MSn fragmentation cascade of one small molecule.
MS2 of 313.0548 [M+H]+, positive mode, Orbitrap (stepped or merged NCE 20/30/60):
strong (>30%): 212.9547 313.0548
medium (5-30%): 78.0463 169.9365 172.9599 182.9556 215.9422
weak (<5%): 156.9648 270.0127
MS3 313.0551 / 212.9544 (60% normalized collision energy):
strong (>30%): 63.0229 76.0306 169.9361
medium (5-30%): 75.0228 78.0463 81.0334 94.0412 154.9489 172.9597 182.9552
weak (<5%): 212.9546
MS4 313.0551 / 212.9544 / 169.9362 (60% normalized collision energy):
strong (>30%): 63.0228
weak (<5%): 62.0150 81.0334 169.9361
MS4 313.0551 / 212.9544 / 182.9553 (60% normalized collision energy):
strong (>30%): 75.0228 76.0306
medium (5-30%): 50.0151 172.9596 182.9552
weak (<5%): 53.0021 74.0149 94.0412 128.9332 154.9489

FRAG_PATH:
C13H18BrN2O2+, minus C5H12N2 gives C8H6BrO2+, minus C2H3O gives C6H3BrO+
FORMULA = C13H17BrN2O2
NAME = 1-(5-bromo-2-methoxybenzoyl)-4-methylpiperazine
SMILES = COc1ccc(Br)cc1C(=O)N1CCN(C)CC1
